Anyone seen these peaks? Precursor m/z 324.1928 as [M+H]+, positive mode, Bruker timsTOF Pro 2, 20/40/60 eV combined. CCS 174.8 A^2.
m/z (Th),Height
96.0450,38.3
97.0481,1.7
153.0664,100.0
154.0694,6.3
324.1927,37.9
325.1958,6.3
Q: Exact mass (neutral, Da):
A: 323.1845
Q: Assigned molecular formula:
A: C16H25N3O4
Q: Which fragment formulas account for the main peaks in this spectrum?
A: 153.0664 C7H9N2O2+, 96.0450 C5H6NO+
Q: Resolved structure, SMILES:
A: Cn1cc(CN2CCOCC3(CCOCC3)C2)c(=O)n(C)c1=O
